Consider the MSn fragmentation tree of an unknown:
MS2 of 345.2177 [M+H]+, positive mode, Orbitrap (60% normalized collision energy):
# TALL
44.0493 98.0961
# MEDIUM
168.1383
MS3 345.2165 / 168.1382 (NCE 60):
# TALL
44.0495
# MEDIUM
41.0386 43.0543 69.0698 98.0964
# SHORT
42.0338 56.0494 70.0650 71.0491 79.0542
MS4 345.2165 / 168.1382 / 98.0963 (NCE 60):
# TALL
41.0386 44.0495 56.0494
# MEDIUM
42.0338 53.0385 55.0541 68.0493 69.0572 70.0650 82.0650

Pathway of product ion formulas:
C20H29N2O3+, minus C10H11NO2 gives C10H18NO+, minus C4H6O gives C6H12N+
formula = C20H28N2O3
smiles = CCCC(=O)N1CCCC(COc2ccc(C(=O)NC3CC3)cc2)C1
name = 4-[(1-BUTANOYLPIPERIDIN-3-YL)METHOXY]-N-CYCLOPROPYLBENZAMIDE
